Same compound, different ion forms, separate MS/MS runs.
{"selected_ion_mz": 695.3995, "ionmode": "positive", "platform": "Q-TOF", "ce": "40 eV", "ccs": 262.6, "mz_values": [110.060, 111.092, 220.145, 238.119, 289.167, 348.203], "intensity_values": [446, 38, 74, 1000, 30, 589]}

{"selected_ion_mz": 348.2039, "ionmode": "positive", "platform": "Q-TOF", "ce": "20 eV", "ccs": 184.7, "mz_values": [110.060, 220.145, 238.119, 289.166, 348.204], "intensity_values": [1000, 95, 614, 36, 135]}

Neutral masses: 347.1961 from 695.3995 as [2M+H]+; 347.1966 from 348.2039 as [M+H]+.
Molecular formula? C17H25N5O3. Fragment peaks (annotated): from the [2M+H]+ precursor, 348.203 C17H26N5O3+, 238.119 C11H16N3O3+, 220.145 C12H18N3O+, 111.092 C6H11N2+, 110.060 C6H8NO+. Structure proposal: Cc1nn(C)c(C)c1C1C(CN2C(=O)NC(C)(C)C2=O)CC(=O)N1C.
